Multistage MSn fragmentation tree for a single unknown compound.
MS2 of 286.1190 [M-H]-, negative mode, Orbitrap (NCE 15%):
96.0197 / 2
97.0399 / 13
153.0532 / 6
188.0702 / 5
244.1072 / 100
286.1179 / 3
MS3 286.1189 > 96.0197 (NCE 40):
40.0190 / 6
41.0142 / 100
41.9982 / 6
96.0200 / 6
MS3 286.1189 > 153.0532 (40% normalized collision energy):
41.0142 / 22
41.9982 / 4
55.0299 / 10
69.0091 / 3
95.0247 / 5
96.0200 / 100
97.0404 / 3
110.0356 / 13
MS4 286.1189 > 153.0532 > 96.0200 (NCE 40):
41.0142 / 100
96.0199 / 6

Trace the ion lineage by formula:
C15H16N3O3- -(C9H9O)-> C6H7N3O2-
What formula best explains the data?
C15H17N3O3
Identify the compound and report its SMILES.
CC(=O)NC(Cc1ccccc1)C(=O)Nc1cc(C)on1
